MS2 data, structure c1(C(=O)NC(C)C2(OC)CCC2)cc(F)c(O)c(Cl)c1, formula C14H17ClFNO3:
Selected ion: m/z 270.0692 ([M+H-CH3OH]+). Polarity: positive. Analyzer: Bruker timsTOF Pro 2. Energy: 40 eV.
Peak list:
BEGIN PEAKS
172.9809 / 100
116.9896 / 43
172.9768 / 38
144.9863 / 16
END PEAKS
